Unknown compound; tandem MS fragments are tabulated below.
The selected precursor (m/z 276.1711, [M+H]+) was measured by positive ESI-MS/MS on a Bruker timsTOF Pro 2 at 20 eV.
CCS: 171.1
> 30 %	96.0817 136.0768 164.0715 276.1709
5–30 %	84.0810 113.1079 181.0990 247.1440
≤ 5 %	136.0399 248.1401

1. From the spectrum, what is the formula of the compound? C15H21N3O2
2. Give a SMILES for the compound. CCOc1cccc(CC(=O)NC2CC3(C2)CC3N)n1
